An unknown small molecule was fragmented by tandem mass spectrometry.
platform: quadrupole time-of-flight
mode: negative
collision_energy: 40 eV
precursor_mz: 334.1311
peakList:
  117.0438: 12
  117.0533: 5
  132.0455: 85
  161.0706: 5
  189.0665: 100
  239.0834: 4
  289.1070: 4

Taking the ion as [M-H]-, the neutral mass is 334.1311 + 1.0073 = 335.1384 Da.
Tolerance 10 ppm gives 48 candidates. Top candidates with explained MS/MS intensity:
C9H19FN9O2P +0.1 ppm, 100%
C18H17N5O2 +0.5 ppm, 100%
C10H21N7O4S +2.4 ppm, 100%
C13H17F4N5O +4.3 ppm, 100%
Candidate C18H17N5O2 preferred (+0.5 ppm, RDBE 13); candidates such as C10H21N7O4S achieve the same coverage only with more heteroatom kinds.
The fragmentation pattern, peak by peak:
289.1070 C17H13N4O-, loss of formamide (or NH3 + CO) (CH3NO)
239.0834 C14H11N2O2-, loss of C4H5N3
189.0665 C10H9N2O2-, loss of C8H7N3
161.0706 C9H9N2O-, loss of C9H7N3O
132.0455 C8H6NO-, loss of C10H10N4O
Bond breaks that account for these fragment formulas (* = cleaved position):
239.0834 *C(=O)c1cccc(NC(=O)c2cc(*)ccn2)c1C
189.0665 *C(=O)Nc1cccc(C(=O)NC)c1C
161.0706 *Nc1cccc(C(=O)NC)c1C
ID: CNC(=O)c1cccc(NC(=O)c2cc(-n3cccn3)ccn2)c1C  FORMULA: C18H17N5O2
